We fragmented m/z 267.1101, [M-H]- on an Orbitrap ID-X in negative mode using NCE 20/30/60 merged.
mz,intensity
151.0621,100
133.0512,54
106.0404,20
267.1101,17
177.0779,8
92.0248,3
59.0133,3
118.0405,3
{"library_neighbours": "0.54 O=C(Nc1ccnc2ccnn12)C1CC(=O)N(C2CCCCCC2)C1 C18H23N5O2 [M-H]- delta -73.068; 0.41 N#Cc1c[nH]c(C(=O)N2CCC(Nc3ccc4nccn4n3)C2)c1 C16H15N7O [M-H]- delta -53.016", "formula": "C11H16N4O4", "smiles": "OCC1OC(n2cnc3c2NC=NCC3O)CC1O", "name": "pentostatin", "main_family": "Streptomycetaceae"}
